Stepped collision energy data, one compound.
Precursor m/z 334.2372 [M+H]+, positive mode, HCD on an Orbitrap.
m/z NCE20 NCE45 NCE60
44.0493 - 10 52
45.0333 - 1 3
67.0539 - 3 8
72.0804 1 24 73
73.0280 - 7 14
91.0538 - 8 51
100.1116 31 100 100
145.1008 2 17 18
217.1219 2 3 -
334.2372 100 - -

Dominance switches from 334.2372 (C20H32NO3+) to 100.1116 (C6H14N+) across the collision energy range.
fragments	145.1008 C11H13+, 100.1116 C6H14N+, 91.0538 C7H7+, 73.0280 C3H5O2+, 72.0804 C4H10N+, 44.0493 C2H6N+
formula	C20H31NO3
smiles	CCN(CC)CCOCCOC(=O)C1(c2ccccc2)CCCC1
name	carbetapentane
